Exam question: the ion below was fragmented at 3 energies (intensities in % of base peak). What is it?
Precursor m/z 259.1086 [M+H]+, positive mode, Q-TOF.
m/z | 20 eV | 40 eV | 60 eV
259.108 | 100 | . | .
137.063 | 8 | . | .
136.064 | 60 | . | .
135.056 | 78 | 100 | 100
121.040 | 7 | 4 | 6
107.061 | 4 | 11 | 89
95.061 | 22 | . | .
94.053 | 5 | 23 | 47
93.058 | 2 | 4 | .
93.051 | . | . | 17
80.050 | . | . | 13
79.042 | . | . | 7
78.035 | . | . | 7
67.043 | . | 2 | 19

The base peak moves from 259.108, C14H15N2O3+, at the lowest energy to 135.056, C7H7N2O+, at the highest.
- Assign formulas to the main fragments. 136.064 C7H8N2O+, 135.056 C7H7N2O+, 107.061 C6H7N2+, 95.061 C5H7N2+, 94.053 C5H6N2+, 80.050 C5H6N+
- Neutral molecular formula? C14H14N2O3
- Structural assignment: COc1ccc(OCC(=O)Nc2cccnc2)cc1
